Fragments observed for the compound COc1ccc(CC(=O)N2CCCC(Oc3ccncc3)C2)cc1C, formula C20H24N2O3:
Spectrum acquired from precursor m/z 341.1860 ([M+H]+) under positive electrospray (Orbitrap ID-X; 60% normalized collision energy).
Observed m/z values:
strong (>30%): 84.0802
medium (5-30%): 56.0491 135.0797
weak (<5%): 96.0438
